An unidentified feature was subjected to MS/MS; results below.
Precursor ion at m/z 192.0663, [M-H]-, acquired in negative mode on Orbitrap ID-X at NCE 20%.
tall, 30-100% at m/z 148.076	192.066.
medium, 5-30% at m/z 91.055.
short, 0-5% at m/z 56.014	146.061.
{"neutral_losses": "CO2 (carbon dioxide) to 148.076", "formula": "C10H11NO3", "groups": "carboxylic acid; amide; benzene ring", "name": "4-Methylhippuric acid", "smiles": "Cc1ccc(C(=O)NCC(=O)O)cc1"}
